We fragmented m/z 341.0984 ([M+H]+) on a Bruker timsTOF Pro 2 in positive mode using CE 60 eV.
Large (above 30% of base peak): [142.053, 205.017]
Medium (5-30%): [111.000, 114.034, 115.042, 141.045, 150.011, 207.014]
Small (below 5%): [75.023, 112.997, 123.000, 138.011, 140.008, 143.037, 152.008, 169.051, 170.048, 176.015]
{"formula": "C15H15ClF2N4O", "fragments": "205.017 C10H6ClN2O+, 141.045 C9H5N2+, 111.000 C6H4Cl+", "rdbe": "9", "smiles": "c1cccc(-n2ccc(C(=O)N3CCNCC3C(F)F)n2)c1Cl"}
